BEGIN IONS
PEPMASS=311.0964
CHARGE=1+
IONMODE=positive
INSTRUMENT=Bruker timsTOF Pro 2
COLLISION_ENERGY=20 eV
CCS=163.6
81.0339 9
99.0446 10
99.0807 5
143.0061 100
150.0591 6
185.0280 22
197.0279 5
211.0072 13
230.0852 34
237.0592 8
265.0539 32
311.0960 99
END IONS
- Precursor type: [M+H]+
- Composition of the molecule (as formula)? C15H16ClFN2O2
- For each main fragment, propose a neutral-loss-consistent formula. 265.0539 C13H11ClFN2O+, 237.0592 C12H11ClFN2+, 230.0852 C13H11FN2O+, 211.0072 C9H5ClFN2O+, 185.0280 C8H7ClFN2+, 150.0591 C8H7FN2+, 143.0061 C7H5ClF+, 81.0339 C5H5O+
- What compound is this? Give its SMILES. CCOC1CC(c2nc(Cc3cccc(Cl)c3F)no2)C1
